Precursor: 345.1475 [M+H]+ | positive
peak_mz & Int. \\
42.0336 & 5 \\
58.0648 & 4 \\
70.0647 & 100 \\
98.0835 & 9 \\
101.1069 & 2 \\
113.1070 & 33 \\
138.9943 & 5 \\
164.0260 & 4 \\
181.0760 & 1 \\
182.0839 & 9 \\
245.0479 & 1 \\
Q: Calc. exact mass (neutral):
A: 344.1404
Q: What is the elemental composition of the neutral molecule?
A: C18H21ClN4O
Q: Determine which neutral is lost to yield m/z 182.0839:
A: C6H12ClN2O
Q: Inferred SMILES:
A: CN1CCN(CC(C#N)Cc2cc(-c3ccccc3Cl)on2)CC1
Q: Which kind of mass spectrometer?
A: Orbitrap ID-X
Q: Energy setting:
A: 60% (normalized)
